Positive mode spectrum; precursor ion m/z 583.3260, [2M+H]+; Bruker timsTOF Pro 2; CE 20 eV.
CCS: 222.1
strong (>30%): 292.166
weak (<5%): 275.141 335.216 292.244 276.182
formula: C15H21N3O3
fragments: 292.166 C15H22N3O3+
rdbe: 7
